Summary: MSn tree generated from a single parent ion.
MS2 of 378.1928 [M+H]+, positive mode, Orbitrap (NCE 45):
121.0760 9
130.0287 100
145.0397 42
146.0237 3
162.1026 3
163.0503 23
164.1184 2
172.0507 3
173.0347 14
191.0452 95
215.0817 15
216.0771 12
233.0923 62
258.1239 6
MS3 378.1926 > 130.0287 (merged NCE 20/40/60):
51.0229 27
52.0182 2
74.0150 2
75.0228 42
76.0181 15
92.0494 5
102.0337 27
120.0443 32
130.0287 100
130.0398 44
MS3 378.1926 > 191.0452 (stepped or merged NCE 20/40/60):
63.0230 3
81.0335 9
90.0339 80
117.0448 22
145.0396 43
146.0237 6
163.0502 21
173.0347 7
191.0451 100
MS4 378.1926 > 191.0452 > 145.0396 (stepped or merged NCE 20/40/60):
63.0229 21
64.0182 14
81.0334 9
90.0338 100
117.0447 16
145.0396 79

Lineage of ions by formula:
C21H24N5O2+ -(C13H20N4O)-> C8H4NO+
What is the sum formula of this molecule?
C21H23N5O2
Structure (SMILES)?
CC(C)n1nc(C(=O)N2CCN(c3ccccn3)CC2)c2ccccc2c1=O
